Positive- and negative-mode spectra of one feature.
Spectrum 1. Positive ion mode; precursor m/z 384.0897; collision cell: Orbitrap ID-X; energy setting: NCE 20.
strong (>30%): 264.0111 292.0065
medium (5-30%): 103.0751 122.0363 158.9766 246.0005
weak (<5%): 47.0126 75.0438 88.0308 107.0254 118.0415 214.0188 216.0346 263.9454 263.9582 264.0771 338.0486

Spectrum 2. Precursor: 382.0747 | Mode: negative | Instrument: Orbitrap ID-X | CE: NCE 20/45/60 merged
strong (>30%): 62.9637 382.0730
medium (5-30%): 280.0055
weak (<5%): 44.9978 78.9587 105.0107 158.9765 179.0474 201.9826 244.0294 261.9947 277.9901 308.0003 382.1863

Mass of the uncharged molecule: 383.0824 from 384.0897 as [M+H]+, 383.0820 from 382.0747 as [M-H]-.
Formula	C15H24Cl2NO4P
Fragments	from the [M-H]- precursor, 280.0055 C10H13Cl2NO2P-, 62.9637 O2P-
Smiles	CCOC(OCC)P(=O)(O)CCCNCc1ccc(Cl)c(Cl)c1
